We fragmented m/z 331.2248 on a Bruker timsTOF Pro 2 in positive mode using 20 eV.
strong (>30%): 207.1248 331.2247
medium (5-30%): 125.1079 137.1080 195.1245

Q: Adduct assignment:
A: [M+H]+
Q: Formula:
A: C17H26N6O
Q: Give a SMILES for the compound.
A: CCn1nc(C)c(CNc2cc(N3CCCC3CO)ncn2)c1C
